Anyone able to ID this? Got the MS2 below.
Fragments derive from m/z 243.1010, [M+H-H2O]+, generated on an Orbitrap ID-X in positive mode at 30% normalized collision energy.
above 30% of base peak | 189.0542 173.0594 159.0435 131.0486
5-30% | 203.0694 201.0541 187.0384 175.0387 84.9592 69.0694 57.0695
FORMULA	C15H16O4
GROUPS	methoxy, benzene ring, epoxide
SMILES	C(c1c(OC)ccc2ccc(=O)oc12)C1OC1(C)C
NAME	Meranzin
